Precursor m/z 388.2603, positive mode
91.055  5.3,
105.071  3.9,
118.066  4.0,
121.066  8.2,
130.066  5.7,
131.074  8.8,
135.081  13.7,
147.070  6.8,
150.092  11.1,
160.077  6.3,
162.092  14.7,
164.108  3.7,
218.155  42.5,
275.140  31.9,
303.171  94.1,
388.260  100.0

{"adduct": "[M+H]+", "candidate_formulas": "C19H34FN3O4 (-0.8 ppm), C22H33N3O3 (+2.1 ppm), C12H31F2N9O3 (+3.2 ppm), C27H33NO (-8.2 ppm); 30 CHNOPSFCl formulas within 10 ppm", "formula": "C22H33N3O3", "fragments": "303.171 C17H23N2O3+; 275.140 C15H19N2O3+; 218.155 C14H20NO+", "neutral_losses": "C5H11N (piperidine) to 303.171", "rdbe": "8", "smiles": "N1(C(CNC(=O)C2(C3(O)CNC3)CCC2)c2ccccc2OC)CCCCC1", "instrument": "Bruker timsTOF Pro 2", "collision_energy": "20/40/60 eV combined", "ccs": "196.0"}
